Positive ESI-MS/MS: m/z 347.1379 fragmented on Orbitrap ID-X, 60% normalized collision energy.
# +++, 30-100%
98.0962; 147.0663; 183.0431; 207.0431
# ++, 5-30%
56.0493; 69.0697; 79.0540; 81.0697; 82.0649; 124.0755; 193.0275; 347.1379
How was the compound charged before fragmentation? [M+H]+. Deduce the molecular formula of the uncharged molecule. C16H19ClN6O. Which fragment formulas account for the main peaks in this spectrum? 207.0431 C9H8ClN4+, 183.0431 C7H8ClN4+, 147.0663 C7H7N4+, 124.0755 C7H10NO+, 98.0962 C6H12N+, 81.0697 C6H9+, 69.0697 C5H9+, 56.0493 C3H6N+. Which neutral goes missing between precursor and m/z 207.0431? C7H12N2O. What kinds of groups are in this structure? amide; nitrile; piperidine; pyrimidine; aryl chloride. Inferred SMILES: CC1CCN(C(=O)CC#N)CC1N(C)c1nc(Cl)nc2[nH]ccc12.
